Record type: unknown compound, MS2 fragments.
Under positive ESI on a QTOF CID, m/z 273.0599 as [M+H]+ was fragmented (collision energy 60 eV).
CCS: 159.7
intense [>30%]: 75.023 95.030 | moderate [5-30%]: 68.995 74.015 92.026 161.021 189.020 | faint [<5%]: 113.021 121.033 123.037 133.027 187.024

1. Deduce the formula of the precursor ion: C10H8F3N4O2+
2. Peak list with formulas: 161.021 C7H4F3O+, 75.023 C6H3+, 68.995 CF3+
3. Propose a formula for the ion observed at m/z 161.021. C7H4F3O+
4. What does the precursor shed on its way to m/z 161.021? C3H4N4O
5. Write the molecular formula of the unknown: C10H7F3N4O2
6. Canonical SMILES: c1cc(C(=O)Nc2nnc[nH]2)ccc1OC(F)(F)F
